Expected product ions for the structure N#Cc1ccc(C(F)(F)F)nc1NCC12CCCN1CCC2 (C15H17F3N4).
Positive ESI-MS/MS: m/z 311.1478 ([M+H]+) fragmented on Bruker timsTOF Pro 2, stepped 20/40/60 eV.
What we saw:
mz_array = [311.148, 124.113, 122.096, 110.097, 96.081, 95.086, 83.073, 82.065, 70.065];
intensity_array = [100, 82, 3, 5, 27, 3, 2, 3, 2];
ion = ["C15H18F3N4+", "C8H14N+", "C8H12N+", "C7H12N+", "C6H10N+", "C7H11+", "C5H9N+", "C5H8N+", "C4H8N+"]
